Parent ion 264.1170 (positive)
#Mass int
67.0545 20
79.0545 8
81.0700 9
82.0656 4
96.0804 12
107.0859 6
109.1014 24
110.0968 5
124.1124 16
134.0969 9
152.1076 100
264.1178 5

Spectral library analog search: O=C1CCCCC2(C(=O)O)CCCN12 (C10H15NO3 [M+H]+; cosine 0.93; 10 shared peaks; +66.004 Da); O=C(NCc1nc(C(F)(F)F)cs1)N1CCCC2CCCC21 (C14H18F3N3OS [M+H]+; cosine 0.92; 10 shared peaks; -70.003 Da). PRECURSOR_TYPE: [M+H-CH3OH]+. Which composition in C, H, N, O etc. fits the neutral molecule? C14H21N3O2S. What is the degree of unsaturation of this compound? 6. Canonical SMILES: COCc1csc(NC(=O)N2CCCC2C2CCC2)n1. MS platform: Bruker timsTOF Pro 2. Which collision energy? stepped 20/40/60 eV. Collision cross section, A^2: 158.7.
